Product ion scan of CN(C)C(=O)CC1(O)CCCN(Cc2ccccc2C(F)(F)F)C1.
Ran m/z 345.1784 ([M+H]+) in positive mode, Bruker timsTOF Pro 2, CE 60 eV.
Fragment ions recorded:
**abundant (> 30 %)** 159.0423
**less abundant (5–30 %)** 109.0456
**low abundance (≤ 5 %)** 139.0362; 254.1163
